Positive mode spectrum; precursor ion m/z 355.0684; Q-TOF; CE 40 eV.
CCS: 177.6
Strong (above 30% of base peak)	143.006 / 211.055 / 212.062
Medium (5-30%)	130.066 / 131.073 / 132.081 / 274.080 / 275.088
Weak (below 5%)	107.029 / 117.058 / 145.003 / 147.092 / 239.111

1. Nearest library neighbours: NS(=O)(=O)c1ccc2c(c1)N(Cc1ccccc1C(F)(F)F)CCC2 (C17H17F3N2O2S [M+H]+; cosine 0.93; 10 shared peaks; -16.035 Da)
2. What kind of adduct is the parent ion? [M+H]+
3. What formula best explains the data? C16H16ClFN2O2S
4. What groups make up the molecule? aniline nitrogen, sulfonamide, benzene ring, aryl fluoride, aryl chloride
5. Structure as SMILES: NS(=O)(=O)c1ccc2c(c1)N(Cc1cccc(Cl)c1F)CCC2
6. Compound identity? 1-[(3-chloro-2-fluorophenyl)methyl]-1,2,3,4-tetrahydroquinoline-7-sulfonamide
